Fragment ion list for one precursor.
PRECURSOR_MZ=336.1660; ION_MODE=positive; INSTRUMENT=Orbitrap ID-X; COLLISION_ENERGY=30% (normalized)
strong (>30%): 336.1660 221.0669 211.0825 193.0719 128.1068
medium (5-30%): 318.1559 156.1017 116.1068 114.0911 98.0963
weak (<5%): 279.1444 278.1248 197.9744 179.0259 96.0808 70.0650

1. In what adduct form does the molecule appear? [M+H]+
2. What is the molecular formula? C15H21N5O4
3. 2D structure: CC1CN(C(=O)Cn2cnc3c2c(=O)n(C)c(=O)n3C)CC(C)O1
